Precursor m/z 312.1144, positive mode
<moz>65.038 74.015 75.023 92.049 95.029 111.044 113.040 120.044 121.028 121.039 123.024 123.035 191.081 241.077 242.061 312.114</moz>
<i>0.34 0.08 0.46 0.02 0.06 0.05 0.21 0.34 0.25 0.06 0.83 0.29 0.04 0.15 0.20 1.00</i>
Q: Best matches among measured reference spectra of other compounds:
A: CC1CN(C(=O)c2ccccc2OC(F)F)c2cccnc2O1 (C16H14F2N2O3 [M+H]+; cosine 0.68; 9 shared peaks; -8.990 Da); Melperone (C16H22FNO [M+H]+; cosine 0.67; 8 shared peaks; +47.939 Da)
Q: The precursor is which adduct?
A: [M+H]+
Q: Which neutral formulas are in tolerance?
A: C17H14FN3O2 (+0.4 ppm), C14H18ClF4N (+2.4 ppm), C9H18FN5O4S (+2.5 ppm), C11H20Cl2FN5 (-2.8 ppm); 22 CHNOPSFCl formulas within 5 ppm
Q: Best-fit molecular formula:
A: C17H14FN3O2
Q: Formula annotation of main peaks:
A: 123.024 C7H4FO+, 120.044 C7H6NO+, 95.029 C6H4F+, 75.023 C6H3+
Q: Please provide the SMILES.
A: CCc1nnc(-c2ccc(NC(=O)c3ccc(F)cc3)cc2)o1
Q: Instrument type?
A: Orbitrap ID-X, MSn scans merged into one pseudo-MS2
Q: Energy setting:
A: NCE 20/40/45/60 merged
